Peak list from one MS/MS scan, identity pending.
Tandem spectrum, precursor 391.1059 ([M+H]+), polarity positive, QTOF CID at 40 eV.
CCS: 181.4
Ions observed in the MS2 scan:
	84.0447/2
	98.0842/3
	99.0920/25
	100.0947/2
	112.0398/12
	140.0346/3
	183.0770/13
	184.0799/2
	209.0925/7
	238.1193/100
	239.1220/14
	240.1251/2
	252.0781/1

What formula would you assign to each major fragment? 238.1193 C11H16N3O3+; 183.0770 C8H11N2O3+; 99.0920 C5H11N2+
Give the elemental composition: C15H17F3N4O3S
Anyone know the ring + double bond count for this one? 8
Structure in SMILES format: O=C(CN1C(=O)CCC1=O)N1CCN(Cc2nc(C(F)(F)F)cs2)CC1
